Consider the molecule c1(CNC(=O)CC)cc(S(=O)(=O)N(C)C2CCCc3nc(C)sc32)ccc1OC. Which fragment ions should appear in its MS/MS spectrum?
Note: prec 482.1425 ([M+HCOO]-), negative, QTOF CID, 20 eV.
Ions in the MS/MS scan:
"Peak m/z","INTENSITY %","ion"
"285.0898","100","C12H17N2O4S-"
"286.0822","15",""
"326.0061","8",""
"390.1402","4",""
"422.1243","32","C19H24N3O4S2-"
CCS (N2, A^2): 204.3
